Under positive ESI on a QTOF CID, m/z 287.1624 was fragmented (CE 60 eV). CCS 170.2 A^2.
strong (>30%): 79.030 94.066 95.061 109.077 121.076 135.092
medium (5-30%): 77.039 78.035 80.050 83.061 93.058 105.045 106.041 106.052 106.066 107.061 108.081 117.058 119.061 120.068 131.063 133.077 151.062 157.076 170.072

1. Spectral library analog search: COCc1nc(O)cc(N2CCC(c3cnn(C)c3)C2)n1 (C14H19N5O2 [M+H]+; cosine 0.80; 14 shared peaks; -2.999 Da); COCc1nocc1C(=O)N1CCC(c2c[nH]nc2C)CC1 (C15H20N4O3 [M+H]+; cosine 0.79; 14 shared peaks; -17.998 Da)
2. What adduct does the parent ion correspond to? [M+H]+
3. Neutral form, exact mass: 286.1542
4. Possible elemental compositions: C14H18N6O (+3.2 ppm), C14H26N2S2 (+4.8 ppm), C18H22O3 (-6.2 ppm), C9H24FN4O3P (-6.6 ppm), C13H22N2O5 (+7.9 ppm); 19 CHNOPSFCl formulas within 10 ppm
5. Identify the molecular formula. C14H18N6O
6. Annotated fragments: 95.061 C5H7N2+, 94.066 C6H8N+, 79.030 C4H3N2+
7. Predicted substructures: amide; piperidine; pyrazole
8. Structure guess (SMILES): Cn1ccc(C2CCN(c3ccc(C(N)=O)nn3)CC2)n1
